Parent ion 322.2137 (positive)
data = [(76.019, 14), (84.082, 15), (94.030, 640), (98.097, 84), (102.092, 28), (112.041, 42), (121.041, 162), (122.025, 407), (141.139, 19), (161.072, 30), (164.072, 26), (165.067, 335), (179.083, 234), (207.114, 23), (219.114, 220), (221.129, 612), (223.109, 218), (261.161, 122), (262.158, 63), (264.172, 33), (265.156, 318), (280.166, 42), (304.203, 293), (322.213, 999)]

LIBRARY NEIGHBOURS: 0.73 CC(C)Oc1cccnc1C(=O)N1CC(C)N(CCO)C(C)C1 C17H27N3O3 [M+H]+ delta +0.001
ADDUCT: [M+H]+
FORMULA: C17H27N3O3
SMILES: CC(C)Oc1ccc(C(=O)N2CC(C)N(CCO)C(C)C2)nc1
INSTRUMENT: Bruker timsTOF Pro 2
COLLISION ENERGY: stepped 20/40/60 eV
CCS: 184.7
